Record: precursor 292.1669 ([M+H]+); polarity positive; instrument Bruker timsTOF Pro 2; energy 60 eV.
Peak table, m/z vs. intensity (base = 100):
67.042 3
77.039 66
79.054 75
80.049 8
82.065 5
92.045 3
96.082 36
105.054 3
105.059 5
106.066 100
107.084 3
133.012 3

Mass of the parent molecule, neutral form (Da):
291.1583
What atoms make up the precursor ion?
C15H22N3O3+
Major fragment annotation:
106.066 C7H8N+; 79.054 C6H7+; 77.039 C6H5+
Formula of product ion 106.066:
C7H8N+
Which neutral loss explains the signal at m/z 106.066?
C8H14N2O3
Predicted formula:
C15H21N3O3
DBE:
7
Detected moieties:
amide; alcohol; piperidine
Putative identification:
2-[1-(2-cyclopropyl-1H-pyrrole-3-carbonyl)-3-hydroxypiperidin-3-yl]acetamide
Inferred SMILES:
NC(=O)CC1(O)CCCN(C(=O)c2cc[nH]c2C2CC2)C1
